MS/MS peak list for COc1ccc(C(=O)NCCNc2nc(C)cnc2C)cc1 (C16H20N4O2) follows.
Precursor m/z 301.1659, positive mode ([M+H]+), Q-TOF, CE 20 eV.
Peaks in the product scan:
+++ (>30%): 301.1668 [C16H21N4O2+] 178.0868 [C10H12NO2+] 135.0446 [C8H7O2+]
++ (5-30%): 283.1563 [C16H19N4O+] 150.1029 [C8H12N3+]
